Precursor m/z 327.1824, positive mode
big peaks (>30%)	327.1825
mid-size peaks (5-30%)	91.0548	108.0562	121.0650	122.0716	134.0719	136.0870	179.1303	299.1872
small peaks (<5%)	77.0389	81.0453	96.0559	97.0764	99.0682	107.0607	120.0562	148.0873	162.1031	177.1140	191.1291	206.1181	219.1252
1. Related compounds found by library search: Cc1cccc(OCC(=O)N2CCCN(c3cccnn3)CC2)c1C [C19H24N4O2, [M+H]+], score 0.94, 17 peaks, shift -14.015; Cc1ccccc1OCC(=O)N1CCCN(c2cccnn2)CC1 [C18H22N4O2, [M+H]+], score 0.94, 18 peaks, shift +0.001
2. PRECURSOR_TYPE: [M+H]+
3. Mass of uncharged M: 326.1743
4. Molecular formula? C18H22N4O2
5. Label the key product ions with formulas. 136.0870 C7H10N3+; 134.0719 C7H8N3+; 91.0548 C7H7+
6. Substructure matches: amide; benzene ring
7. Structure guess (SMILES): Cc1cccc(OCC(=O)N2CCCN(c3cccnn3)CC2)c1
8. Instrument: Bruker timsTOF Pro 2
9. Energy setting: stepped 20/40/60 eV
10. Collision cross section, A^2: 168.0
